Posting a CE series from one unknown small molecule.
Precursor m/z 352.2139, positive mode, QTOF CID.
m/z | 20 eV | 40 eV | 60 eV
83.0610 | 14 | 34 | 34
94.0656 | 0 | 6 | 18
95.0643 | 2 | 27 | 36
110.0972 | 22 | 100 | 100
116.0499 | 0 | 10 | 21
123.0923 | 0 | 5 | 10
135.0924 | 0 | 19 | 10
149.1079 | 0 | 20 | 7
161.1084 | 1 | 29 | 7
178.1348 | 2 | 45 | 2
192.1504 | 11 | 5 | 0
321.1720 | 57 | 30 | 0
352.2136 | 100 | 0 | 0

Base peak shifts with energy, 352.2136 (C20H26N5O+) first, then 110.0972 (C7H12N+) at the top of the ramp.
adduct: [M+H]+
fragments: 321.1720 C19H21N4O+, 192.1504 C11H18N3+, 178.1348 C10H16N3+, 161.1084 C10H13N2+, 149.1079 C9H13N2+, 135.0924 C8H11N2+, 123.0923 C7H11N2+, 116.0499 C8H6N+
formula: C20H25N5O
smiles: C(C(=O)NCC1CCCN(C)C1c1cncn1C)c1ccc(C#N)cc1
name: 2-(4-cyanophenyl)-N-{[(2R,3S)-1-methyl-2-(1-methyl-1H-imidazol-5-yl)piperidin-3-yl]methyl}acetamide
